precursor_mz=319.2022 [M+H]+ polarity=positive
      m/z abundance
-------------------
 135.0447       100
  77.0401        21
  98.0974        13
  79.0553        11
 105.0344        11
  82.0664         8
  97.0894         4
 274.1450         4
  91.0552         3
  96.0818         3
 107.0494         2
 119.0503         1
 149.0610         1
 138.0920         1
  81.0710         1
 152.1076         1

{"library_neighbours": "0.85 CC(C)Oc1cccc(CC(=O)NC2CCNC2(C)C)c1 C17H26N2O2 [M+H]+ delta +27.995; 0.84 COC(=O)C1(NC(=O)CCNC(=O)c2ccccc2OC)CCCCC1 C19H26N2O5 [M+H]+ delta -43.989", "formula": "C18H26N2O3", "fragments": "135.0447 C8H7O2+; 105.0344 C7H5O+; 98.0974 C6H12N+; 79.0553 C6H7+; 77.0401 C6H5+", "diagnostic_ions": "91.0552 = benzyl/tropylium; 77.0401 = phenyl", "rdbe": "7", "name": "3-(1,3-dioxaindan-4-yl)-1-{2-[(dimethylamino)methyl]piperidin-1-yl}propan-1-one", "smiles": "CN(C)CC1CCCCN1C(=O)CCc1cccc2c1OCO2", "instrument": "Bruker timsTOF Pro 2", "collision_energy": "60 eV", "ccs": "170.9"}
